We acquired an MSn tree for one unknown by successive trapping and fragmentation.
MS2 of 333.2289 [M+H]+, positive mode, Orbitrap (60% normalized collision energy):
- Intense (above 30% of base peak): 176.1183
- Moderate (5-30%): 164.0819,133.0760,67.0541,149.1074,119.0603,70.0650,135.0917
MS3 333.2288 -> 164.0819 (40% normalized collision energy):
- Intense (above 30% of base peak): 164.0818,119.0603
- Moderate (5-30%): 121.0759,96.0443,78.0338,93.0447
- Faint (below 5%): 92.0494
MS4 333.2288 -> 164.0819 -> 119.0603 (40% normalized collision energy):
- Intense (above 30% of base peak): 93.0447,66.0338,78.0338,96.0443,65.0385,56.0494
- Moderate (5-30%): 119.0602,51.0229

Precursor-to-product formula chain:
C18H29N4O2+ -(C10H19NO)-> C8H10N3O+ -(CH3NO)-> C7H7N2+
1. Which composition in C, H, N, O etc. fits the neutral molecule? C18H28N4O2
2. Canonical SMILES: CN1CCN(c2cccc(C(=O)NCC3(C)CCCCO3)n2)CC1
